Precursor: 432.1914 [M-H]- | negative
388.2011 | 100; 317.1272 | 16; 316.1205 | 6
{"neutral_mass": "433.2002", "formula": "C25H27N3O4", "precursor_ion": "C25H26N3O4-", "fragments": "388.2011 C24H26N3O2-; 317.1272 C20H17N2O2-; 316.1205 C20H16N2O2-", "groups": "lactone, alcohol, secondary amine, benzene ring, pyridine", "smiles": "CCC1(O)C(=O)OCc2c1cc1n(c2=O)Cc2c-1nc1ccccc1c2CCNC(C)C", "name": "Belotecan", "instrument": "Orbitrap ID-X", "collision_energy": "NCE 20%"}
